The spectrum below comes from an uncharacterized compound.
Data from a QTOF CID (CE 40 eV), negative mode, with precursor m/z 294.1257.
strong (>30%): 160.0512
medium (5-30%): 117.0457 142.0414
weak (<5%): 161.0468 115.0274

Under [M-H]-, neutral M equals 294.1257 + 1.0073 = 295.1330 Da.
Elemental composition C17H17N3O2 (+3.0 ppm, RDBE 11), picked from 22 formulas within 10 ppm.
Subformula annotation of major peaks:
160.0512 C8H6N3O-, loss of C9H10O
142.0414 C8H4N3-, loss of C9H12O2
117.0457 C7H5N2-, loss of C10H11NO2
Observed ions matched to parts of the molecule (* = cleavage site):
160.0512 *Nc1nc2ccccc2c(=O)[nH]1
Structure: COc1ccc(CCNc2nc3ccccc3c(=O)[nH]2)cc1 (C17H17N3O2).
